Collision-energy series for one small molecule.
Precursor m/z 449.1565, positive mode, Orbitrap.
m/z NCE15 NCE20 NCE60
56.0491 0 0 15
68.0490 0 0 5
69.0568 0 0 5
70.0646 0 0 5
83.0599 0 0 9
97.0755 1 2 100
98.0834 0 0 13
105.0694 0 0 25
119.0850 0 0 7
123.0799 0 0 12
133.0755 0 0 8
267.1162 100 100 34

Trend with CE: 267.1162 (C13H19N2O2S+) dominant early, 97.0755 (C5H9N2+) dominant late.
ADDUCT	[M+H]+
FRAGMENTS	267.1162 C13H19N2O2S+, 105.0694 C8H9+, 98.0834 C5H10N2+, 97.0755 C5H9N2+, 56.0491 C3H6N+
FORMULA	C20H22F2N6O2S
SMILES	N1(S(=O)(=O)c2ccc(C)cc2C)CCN(Cc2nnnn2-c2ccc(F)c(F)c2)CC1
